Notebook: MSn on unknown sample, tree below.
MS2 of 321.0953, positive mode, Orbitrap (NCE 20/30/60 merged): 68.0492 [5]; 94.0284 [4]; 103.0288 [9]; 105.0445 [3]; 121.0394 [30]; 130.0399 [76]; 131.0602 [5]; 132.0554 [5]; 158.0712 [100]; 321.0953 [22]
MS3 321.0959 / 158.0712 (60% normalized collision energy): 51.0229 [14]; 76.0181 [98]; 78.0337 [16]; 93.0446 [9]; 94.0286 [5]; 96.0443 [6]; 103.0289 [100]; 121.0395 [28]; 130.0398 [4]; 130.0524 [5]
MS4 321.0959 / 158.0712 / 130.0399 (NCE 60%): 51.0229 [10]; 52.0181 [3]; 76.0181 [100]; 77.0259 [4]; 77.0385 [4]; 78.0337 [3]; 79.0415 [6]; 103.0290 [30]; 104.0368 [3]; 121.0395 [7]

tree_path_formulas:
C15H12F3N4O+, minus C6H4F3NO gives C9H8N3+, minus C2H4 gives C7H4N3+
1. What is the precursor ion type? [M+H]+
2. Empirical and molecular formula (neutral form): C15H11F3N4O
3. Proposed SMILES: C(#N)c1ncccc1N1CC(Oc2ccnc(C(F)(F)F)c2)C1
4. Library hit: 3-(3-{[2-(trifluoromethyl)pyridin-4-yl]oxy}azetidin-1-yl)pyridine-2-carbonitrile
